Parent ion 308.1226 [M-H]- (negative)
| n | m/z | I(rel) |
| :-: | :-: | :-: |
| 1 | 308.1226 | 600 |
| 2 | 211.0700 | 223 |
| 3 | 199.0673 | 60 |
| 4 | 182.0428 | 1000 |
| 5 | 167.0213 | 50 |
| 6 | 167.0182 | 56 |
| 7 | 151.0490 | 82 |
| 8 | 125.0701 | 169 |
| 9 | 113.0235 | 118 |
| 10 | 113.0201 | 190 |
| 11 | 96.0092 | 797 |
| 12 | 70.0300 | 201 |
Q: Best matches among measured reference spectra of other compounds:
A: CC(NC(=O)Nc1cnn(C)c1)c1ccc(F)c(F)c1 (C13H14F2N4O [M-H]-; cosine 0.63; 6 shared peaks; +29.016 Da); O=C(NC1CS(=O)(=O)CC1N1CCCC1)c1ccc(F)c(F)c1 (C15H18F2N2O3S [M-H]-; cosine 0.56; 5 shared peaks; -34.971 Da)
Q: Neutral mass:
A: 309.1289
Q: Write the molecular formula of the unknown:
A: C15H17F2N3O2
Q: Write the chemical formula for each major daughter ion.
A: 211.0700 C10H9F2N2O-; 182.0428 C9H6F2NO-; 125.0701 C6H9N2O-; 113.0201 C6H3F2-; 70.0300 C3H4NO-
Q: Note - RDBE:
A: 8
Q: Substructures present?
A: urea; benzene ring; aryl fluoride
Q: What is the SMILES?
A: c1(F)ccc(C(C)NC(=O)NCc2cc(CC)no2)cc1F
Q: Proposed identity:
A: 1-[1-(3,4-difluorophenyl)ethyl]-3-[(3-ethyl-1,2-oxazol-5-yl)methyl]urea
Q: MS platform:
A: Bruker timsTOF Pro 2
Q: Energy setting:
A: 20 eV
Q: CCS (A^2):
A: 172.2
